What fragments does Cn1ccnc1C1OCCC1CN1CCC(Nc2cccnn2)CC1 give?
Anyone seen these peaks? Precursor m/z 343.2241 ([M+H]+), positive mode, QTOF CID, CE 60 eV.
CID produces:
strong (>30%): 148.087 [C8H10N3+]
medium (5-30%): 96.056 [C4H6N3+] 96.082 [C6H10N+] 98.097 [C6H12N+] 120.056 [C6H6N3+] 133.064 134.072 [C7H8N3+] 165.103 [C9H13N2O+]
CCS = 179.7
